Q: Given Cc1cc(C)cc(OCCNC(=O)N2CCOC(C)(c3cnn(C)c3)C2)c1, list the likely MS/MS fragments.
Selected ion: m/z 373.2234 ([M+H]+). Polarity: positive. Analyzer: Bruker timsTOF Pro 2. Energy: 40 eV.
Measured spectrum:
121.0760 | 34
137.0953 | 53
139.0872 | 32
169.0977 | 69
182.1292 | 98
190.0982 | 44
208.1086 | 49
251.1509 | 100
